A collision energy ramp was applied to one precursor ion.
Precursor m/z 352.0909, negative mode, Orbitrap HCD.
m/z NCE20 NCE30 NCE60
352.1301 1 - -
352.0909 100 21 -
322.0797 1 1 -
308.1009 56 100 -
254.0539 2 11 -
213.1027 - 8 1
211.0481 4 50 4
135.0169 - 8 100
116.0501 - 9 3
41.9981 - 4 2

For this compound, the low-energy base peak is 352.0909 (C16H13F3N3O3-) and the high-energy base peak is 135.0169 (C4H2F3N2-).
PRECURSOR_TYPE:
[M-H]-
Give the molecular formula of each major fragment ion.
308.1009 C15H13F3N3O-; 211.0481 C10H6F3N2-; 135.0169 C4H2F3N2-
Give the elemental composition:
C16H14F3N3O3
Structural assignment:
O=C(O)C1CCN(C(=O)c2cccc(-n3ccc(C(F)(F)F)n3)c2)C1
